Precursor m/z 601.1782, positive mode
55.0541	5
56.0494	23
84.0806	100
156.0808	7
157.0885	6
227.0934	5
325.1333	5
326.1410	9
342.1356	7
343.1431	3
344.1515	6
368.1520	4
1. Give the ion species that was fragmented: [M+H]+
2. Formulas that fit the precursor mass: C31H29ClN6O3S (-0.2 ppm), C23H32F3N2O11P (+2.2 ppm), C28H36Cl2F2N4S2 (-2.9 ppm), C22H43Cl2O10PS (+2.9 ppm), C23H33ClF4N6O2S2 (-3.6 ppm); 443 CHNOPSFCl formulas within 5 ppm
3. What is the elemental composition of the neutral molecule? C31H29ClN6O3S
4. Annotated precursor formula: C31H30ClN6O3S+
5. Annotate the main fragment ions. 227.0934 C12H11N4O+, 157.0885 C11H11N+, 156.0808 C11H10N+, 84.0806 C5H10N+, 56.0494 C3H6N+, 55.0541 C4H7+
6. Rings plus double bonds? 20
7. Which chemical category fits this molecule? Diazines / Pyrimidines and pyrimidine derivatives
8. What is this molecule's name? Kira8
9. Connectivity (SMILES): Cc1ccc2c(NS(=O)(=O)c3ccccc3Cl)cccc2c1Oc1ncccc1-c1ccnc(NC2CCCNC2)n1
10. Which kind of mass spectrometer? Orbitrap ID-X
11. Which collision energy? 60% (normalized)
